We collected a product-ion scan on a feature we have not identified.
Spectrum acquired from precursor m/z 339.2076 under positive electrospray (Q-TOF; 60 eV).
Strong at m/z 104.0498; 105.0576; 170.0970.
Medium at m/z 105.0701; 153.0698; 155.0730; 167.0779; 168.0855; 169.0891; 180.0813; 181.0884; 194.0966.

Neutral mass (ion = [M+H]+): 339.2076 - 1.0073 = 338.2003 Da.
Even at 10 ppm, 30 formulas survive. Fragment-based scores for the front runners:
C21H26N2O2 +2.6 ppm, 95%
C14H23FN8O +7.2 ppm, 85%
C16H24F2N6 -8.1 ppm, 87%
Top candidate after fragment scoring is C21H26N2O2 at +2.6 ppm with RDBE 10.
Annotated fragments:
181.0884 C13H11N+, loss of C8H16NO2
180.0813 C13H10N+, loss of C8H17NO2
170.0970 C12H12N+, loss of C9H15NO2
155.0730 C11H9N+, loss of C10H18NO2
105.0701 C8H9+, loss of C13H18N2O2
105.0576 C7H7N+, loss of C14H20NO2
104.0498 C7H6N+, loss of C14H21NO2
Proposed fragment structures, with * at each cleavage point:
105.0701 *CCc1ccccc1
105.0576 *CNc1cccc(*)c1
104.0498 *CNc1cccc(*)c1
The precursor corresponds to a C21H26N2O2 species with structure C1(CO)CCCN(C(=O)c2cccc(NCCc3ccccc3)c2)C1.
